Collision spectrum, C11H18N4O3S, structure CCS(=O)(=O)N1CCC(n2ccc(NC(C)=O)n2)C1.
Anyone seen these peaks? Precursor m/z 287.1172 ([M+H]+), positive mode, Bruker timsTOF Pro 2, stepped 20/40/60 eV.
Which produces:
287.118:0.18 <C11H19N4O3S+> / 269.107:0.30 <C11H17N4O2S+> / 245.107:1.00 <C9H17N4O2S+> / 162.059:0.05 <C6H12NO2S+> / 134.072:0.10 <C7H8N3+> / 126.066:0.02 <C5H8N3O+> / 108.058:0.12 / 98.096:0.02 / 84.056:0.11 <C3H6N3+> / 70.065:0.23 <C4H8N+> / 69.057:0.04 <C4H7N+> / 68.050:0.08 <C4H6N+>
